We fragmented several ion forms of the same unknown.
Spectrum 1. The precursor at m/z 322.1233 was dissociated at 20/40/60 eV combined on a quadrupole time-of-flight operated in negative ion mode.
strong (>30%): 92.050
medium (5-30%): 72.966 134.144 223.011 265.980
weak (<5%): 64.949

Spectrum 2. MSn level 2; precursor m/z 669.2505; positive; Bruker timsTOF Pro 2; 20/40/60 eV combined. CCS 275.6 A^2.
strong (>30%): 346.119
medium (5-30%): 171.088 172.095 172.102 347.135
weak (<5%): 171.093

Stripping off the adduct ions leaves 323.1306 from 322.1233 as [M-H]-, 323.1306 from 669.2505 as [2M+Na]+.
Question: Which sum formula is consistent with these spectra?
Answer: C15H21N3O3S
Question: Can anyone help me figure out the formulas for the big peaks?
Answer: from the [M-H]- precursor, 92.050 C6H6N-
Question: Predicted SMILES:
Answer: O=C(Nc1ccc(C2CCC2)cn1)NC1(C)CCS(=O)(=O)C1
